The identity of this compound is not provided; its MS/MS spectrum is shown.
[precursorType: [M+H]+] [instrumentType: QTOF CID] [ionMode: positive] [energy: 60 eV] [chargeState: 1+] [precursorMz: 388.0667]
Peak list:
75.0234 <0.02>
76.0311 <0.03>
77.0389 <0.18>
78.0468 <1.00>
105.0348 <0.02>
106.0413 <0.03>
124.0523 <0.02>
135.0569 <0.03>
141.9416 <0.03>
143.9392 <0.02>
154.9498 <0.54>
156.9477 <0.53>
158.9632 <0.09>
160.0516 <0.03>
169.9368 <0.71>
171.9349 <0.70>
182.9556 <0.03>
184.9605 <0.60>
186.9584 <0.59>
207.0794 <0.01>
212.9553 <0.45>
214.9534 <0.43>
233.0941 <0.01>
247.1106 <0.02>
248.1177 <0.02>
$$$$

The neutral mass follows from [M+H]+ as 388.0667 - 1.0073 = 387.0594 Da.
Allowing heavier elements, C18H18BrN3O2 fits at +3.1 ppm (RDBE 11).
Annotated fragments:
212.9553 C8H6BrO2+, loss of C10H13N3
184.9605 C7H6BrO+, loss of C11H13N3O
154.9498 C6H4Br+, loss of C12H15N3O2
78.0468 C6H6+, loss of C12H13BrN3O2
77.0389 C6H5+, loss of C12H14BrN3O2; phenyl
The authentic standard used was 2-bromo-5-methoxy-N-(1-propyl-1H-1,3-benzodiazol-2-yl)benzamide, C18H18BrN3O2, SMILES CCCn1c(NC(=O)c2cc(OC)ccc2Br)nc2ccccc21.
